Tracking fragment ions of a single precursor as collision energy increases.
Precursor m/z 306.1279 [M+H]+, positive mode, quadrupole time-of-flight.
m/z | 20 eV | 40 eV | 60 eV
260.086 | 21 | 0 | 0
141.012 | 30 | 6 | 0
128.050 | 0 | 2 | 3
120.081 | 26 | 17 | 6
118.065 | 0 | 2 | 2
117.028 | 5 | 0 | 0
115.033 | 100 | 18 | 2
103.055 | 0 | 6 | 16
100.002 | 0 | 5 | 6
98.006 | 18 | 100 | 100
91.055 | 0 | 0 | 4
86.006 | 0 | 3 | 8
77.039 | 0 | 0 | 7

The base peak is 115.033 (C4H7N2S+) when the collision energy is low and 98.006 (C4H4NS+) when it is high.
{"formula": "C15H19N3O2S", "smiles": "CCOC(CNC(=O)NCc1nccs1)c1ccccc1"}
